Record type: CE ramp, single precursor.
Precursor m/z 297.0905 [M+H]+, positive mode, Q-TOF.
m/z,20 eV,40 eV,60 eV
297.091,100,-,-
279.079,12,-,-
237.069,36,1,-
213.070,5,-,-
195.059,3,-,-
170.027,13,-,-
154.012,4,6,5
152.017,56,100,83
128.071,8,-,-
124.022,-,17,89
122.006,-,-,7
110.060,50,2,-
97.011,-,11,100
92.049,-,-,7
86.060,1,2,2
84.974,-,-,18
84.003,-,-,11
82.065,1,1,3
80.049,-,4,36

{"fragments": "279.079 C13H15N2O3S+, 237.069 C11H13N2O2S+, 152.017 C7H6NOS+, 124.022 C6H6NS+, 110.060 C6H8NO+, 80.049 C5H6N+", "formula": "C13H16N2O4S", "smiles": "O=C(O)CC1CN(C(=O)c2csc(C3CC3)n2)CCO1"}
